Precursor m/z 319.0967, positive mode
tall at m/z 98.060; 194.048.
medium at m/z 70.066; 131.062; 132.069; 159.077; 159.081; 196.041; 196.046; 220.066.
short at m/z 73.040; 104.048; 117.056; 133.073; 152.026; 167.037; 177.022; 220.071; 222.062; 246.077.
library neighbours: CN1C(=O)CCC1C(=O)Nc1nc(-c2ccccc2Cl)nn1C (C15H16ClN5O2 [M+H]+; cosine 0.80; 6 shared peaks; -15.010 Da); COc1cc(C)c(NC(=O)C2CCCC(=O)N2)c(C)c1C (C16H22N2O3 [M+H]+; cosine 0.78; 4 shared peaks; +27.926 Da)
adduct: [M+H]+
formula: C15H15ClN4O2
smiles: O=C1CCCC(C(=O)Nc2ccn(-c3ccccc3Cl)n2)N1
instrument: Bruker timsTOF Pro 2
collision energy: 40 eV
ccs: 174.5
